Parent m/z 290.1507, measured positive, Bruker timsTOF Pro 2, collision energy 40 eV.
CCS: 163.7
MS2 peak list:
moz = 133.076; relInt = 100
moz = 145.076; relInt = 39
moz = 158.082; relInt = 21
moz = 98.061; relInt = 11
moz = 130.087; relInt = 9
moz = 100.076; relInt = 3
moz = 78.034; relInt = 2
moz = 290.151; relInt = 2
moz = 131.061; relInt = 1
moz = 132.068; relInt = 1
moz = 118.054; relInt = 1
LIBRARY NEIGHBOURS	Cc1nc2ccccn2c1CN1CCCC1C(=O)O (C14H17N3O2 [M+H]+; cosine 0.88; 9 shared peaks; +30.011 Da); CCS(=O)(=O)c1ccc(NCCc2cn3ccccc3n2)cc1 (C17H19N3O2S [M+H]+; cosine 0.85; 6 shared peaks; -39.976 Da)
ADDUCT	[M+H]+
FORMULA	C15H19N3O3
DIAGNOSTIC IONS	100.076 = methylene-morpholinium
GROUPS	ester; methoxy; tertiary amine; pyridine; morpholine; imidazole
SMILES	COC(=O)C1CN(Cc2c(C)nc3ccccn23)CCO1
